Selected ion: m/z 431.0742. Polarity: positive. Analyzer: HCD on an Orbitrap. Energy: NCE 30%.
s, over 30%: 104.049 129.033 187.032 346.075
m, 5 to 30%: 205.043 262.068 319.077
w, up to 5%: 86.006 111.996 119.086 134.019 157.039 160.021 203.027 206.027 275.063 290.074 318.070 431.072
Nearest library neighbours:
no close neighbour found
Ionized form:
[M+H]+
Which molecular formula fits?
C21H14N6OS2
What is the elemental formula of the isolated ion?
C21H15N6OS2+
Major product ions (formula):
346.075 C18H12N5OS+; 290.074 C17H12N3S+; 111.996 C3H2N3S+
Predicted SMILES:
O=c1c(N=Nc2nccs2)c(-c2ccccc2)[nH]n1-c1nc(-c2ccccc2)cs1
Any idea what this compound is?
BTSA1
